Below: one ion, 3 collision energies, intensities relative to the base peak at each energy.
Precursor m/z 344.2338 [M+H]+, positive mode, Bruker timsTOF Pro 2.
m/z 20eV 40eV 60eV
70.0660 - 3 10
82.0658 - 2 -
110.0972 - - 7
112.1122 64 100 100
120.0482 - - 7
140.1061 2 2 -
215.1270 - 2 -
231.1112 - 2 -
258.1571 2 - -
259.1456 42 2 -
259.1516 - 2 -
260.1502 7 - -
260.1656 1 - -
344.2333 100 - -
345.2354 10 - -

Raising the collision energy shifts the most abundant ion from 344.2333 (C20H30N3O2+) to 112.1122 (C7H14N+).
What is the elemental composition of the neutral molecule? C20H29N3O2
State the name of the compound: 3-phenyl-1-[1-(propan-2-yl)piperidine-3-carbonyl]pyrrolidine-3-carboxamide
Give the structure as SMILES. CC(C)N1CCCC(C(=O)N2CCC(C(N)=O)(c3ccccc3)C2)C1
